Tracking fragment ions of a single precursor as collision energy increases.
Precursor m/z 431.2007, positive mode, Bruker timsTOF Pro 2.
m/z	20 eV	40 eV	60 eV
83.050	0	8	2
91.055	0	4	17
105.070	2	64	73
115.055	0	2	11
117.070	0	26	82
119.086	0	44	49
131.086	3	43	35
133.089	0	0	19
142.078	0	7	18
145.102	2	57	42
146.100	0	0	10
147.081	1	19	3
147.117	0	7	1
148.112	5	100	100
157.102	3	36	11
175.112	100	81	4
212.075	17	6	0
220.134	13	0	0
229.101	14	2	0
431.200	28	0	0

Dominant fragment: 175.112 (C12H15O+) at low energy, 148.112 (C10H14N+) at high energy.
Adduct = [M+H]+
Fragments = 220.134 C13H18NO2+; 212.075 C10H14NO2S+; 175.112 C12H15O+; 157.102 C12H13+; 148.112 C10H14N+; 147.081 C10H11O+; 145.102 C11H13+; 142.078 C11H10+
Formula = C23H30N2O4S
Name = N-{1-[4-(dimethylsulfamoyl)phenyl]ethyl}-4-(4-methylphenyl)oxane-4-carboxamide
Smiles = Cc1ccc(C2(C(=O)NC(C)c3ccc(S(=O)(=O)N(C)C)cc3)CCOCC2)cc1
